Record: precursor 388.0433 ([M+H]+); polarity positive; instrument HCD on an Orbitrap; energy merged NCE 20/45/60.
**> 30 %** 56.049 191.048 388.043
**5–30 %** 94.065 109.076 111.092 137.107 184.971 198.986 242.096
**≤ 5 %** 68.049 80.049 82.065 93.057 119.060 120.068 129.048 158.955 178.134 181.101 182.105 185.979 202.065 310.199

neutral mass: 387.0365
formula: C13H18BrN5O2S
rdbe: 7
smiles: C1C(Cn2cc(Br)cn2)CN1S(=O)(=O)c1cn(CC)c(C)n1
